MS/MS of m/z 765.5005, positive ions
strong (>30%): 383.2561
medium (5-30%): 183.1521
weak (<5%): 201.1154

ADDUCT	[2M+H]+
FORMULA	C21H30N6O
FRAGMENTS	383.2561 C21H31N6O+
SMILES	CC(C)N1CCCC(CNC(=O)N2CCn3c(nnc3-c3ccccc3)C2)C1
INSTRUMENT	Bruker timsTOF Pro 2
COLLISION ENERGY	stepped 20/40/60 eV
CCS	271.2
